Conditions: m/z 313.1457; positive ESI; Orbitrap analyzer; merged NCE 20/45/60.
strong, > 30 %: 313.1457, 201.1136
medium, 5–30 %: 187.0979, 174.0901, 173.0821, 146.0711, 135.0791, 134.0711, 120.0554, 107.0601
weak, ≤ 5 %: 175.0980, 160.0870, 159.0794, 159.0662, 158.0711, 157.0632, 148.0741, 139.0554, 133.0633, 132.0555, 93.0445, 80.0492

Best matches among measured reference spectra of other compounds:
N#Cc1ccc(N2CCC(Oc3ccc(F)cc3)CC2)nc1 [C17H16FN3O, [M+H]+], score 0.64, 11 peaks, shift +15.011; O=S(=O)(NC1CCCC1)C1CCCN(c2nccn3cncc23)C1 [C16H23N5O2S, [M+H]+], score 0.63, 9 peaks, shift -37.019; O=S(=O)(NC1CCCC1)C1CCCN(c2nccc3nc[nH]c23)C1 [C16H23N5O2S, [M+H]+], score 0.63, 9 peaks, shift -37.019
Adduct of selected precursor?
[M+H]+
So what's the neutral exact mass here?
312.1386
Candidate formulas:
C13H22F2O6 (-0.1 ppm), C17H17FN4O (-0.7 ppm), C11H25ClN4O2S (-0.8 ppm); 19 CHNOPSFCl formulas within 5 ppm
Which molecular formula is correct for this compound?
C17H17FN4O
Connectivity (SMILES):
Fc1ccc(OCCNc2nccn3nc(C4CC4)cc23)cc1
